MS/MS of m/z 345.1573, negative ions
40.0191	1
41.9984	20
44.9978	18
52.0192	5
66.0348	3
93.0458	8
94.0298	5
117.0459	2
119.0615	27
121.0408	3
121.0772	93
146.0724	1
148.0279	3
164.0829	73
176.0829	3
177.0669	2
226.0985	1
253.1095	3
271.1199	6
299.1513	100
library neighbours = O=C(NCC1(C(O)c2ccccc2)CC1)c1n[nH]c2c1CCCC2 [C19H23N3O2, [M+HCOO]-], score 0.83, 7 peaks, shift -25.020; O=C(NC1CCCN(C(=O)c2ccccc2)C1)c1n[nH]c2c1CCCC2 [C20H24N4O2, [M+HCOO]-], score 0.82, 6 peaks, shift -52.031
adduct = [M+HCOO]-
candidate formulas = C9H20N10S (-0.7 ppm), C11H23F3N4S (-1.5 ppm), C16H20N4O2 (+1.6 ppm), C12H25FO7 (+2.2 ppm), C13H24ClF3N2 (+3.6 ppm); 13 CHNOPSFCl formulas within 5 ppm
formula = C16H20N4O2
neutral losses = CH2O2 (formic acid from the adduct) to 299.1513
smiles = CCOc1ncccc1CNC(=O)c1n[nH]c2c1CCCC2
name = N-[(2-ETHOXYPYRIDIN-3-YL)METHYL]-4,5,6,7-TETRAHYDRO-1H-INDAZOLE-3-CARBOXAMIDE
instrument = Orbitrap ID-X, MSn scans merged into one pseudo-MS2
collision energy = merged NCE 15/20/40/60
